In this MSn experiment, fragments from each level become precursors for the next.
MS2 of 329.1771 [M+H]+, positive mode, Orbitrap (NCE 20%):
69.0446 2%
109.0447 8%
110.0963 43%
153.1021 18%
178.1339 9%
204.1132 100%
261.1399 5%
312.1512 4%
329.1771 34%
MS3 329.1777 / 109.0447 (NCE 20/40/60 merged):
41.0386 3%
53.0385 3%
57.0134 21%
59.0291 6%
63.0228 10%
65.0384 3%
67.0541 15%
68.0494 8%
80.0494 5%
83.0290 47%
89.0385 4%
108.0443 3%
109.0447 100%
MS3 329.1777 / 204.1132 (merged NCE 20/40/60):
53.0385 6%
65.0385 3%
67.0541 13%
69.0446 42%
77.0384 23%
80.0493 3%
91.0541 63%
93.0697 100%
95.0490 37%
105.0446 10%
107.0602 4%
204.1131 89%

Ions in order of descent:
C18H22FN4O+, minus C11H16N4O gives C7H6F+
C18H22FN4O+, minus C7H8FN gives C11H14N3O+
Formula	C18H21FN4O
Smiles	O=C(NCc1ccc(F)cc1)N1C2CCC1CC(n1cccn1)C2
